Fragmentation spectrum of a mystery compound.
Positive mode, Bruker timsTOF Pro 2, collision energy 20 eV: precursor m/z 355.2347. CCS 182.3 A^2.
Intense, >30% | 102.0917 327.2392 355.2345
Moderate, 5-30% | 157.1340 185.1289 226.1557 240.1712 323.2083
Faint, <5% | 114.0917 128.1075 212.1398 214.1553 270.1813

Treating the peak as [M+H]+ leaves a neutral of 355.2347 - 1.0073 = 354.2274 Da.
Mass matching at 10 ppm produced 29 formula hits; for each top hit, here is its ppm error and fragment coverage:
C10H30N10O2S +0.1 ppm, 99%
C17H30N4O4 +2.0 ppm, 100%
C11H31N8O3P +4.9 ppm, 87%
C10H27FN10O3 +6.4 ppm, 90%
Looks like C17H30N4O4 is the answer: fragments fit, +2.0 ppm, RDBE 5.
Proposed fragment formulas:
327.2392 C16H31N4O3+, loss of carbon monoxide (CO)
323.2083 C16H27N4O3+, loss of methanol (CH4O)
226.1557 C11H20N3O2+, loss of C6H11NO2
185.1289 C9H17N2O2+, loss of C8H14N2O2
102.0917 C5H12NO+, loss of C12H19N3O3
Result: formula C17H30N4O4, SMILES C1CCN(CC(=O)N2CCCC(NC(C)=O)C2)CC(=O)N1CCOC
